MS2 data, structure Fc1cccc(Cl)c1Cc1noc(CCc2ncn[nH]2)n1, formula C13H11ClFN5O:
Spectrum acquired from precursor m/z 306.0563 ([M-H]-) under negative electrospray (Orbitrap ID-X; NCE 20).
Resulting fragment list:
41.998 23
82.040 3 C3H4N3-
109.051 4
121.028 15
122.035 23
128.991 17 C6H3ClF-
137.046 7
163.050 3 C6H5N5O-
165.022 5
183.012 75 C8H5ClFN2-
204.009 3
306.056 100 C13H10ClFN5O-
